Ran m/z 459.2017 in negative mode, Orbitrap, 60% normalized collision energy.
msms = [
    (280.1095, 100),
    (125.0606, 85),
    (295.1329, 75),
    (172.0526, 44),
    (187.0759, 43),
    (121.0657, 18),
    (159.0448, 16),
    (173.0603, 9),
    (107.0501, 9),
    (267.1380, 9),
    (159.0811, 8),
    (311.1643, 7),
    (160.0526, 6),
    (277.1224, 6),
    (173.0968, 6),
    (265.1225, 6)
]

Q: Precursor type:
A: [M-H]-
Q: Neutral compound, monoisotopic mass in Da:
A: 460.2097
Q: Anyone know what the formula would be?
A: C25H32O8
Q: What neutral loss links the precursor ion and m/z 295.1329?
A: C6H12O5
Q: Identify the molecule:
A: Prednisolone hemisuccinate
Q: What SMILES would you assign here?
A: CC12C=CC(=O)C=C1CCC1C2C(O)CC2(C)C1CCC2(O)C(=O)COC(=O)CCC(=O)O
